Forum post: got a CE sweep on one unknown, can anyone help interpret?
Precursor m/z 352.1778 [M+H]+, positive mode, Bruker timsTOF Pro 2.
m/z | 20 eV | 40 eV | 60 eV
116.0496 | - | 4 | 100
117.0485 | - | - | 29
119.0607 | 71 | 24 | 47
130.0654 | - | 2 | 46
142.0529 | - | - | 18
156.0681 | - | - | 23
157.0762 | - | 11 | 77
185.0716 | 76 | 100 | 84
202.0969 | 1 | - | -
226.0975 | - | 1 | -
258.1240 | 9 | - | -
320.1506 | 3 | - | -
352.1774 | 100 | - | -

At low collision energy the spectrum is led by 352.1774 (C19H22N5O2+); at high energy, 116.0496 (C8H6N+) takes over.
1. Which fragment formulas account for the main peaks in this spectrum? 185.0716 C11H9N2O+; 157.0762 C10H9N2+; 156.0681 C10H8N2+; 142.0529 C9H6N2+; 130.0654 C9H8N+; 119.0607 C7H7N2+; 116.0496 C8H6N+
2. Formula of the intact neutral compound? C19H21N5O2
3. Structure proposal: COC1CC(c2ncc[nH]2)N(C(=O)c2ccc(-n3nccc3C)cc2)C1
4. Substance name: 1-{4-[(4R)-2-(1H-imidazol-2-yl)-4-methoxypyrrolidine-1-carbonyl]phenyl}-5-methyl-1H-pyrazole
